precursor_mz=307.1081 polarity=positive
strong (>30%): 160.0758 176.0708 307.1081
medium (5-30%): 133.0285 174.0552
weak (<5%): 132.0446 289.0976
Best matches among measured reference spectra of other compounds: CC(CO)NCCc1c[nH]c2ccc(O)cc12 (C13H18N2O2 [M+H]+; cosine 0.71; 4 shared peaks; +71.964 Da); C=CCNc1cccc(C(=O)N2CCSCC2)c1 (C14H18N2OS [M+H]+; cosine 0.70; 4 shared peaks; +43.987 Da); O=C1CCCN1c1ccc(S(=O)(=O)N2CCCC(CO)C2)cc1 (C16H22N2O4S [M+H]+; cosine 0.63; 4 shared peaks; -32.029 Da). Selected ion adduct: [M+H-H2O]+. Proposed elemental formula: C18H16N2O4. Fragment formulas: 176.0708 C10H10NO2+, 174.0552 C10H8NO2+, 160.0758 C10H10NO+, 133.0285 C8H5O2+. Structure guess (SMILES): O=C1c2ccccc2C(O)N1CCN1C(=O)c2ccccc2C1O. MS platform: Orbitrap ID-X. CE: NCE 20%.
